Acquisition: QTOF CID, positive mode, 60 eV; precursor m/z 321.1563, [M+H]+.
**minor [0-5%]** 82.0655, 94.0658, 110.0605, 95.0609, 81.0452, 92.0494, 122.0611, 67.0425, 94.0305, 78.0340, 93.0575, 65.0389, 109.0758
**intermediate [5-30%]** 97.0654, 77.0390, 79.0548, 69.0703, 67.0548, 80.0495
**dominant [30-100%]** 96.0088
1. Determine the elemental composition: C15H20N4O4
2. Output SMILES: CC(C)c1noc(C(NC(=O)c2ccon2)C2CCOCC2)n1
